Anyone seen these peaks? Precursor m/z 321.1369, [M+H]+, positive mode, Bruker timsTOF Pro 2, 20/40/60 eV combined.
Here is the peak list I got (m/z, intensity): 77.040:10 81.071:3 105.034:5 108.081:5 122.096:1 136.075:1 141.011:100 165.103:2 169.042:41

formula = C17H21ClN2O2
smiles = CCOc1ccc(CNC(=O)C2(C#N)CCCCC2)cc1Cl
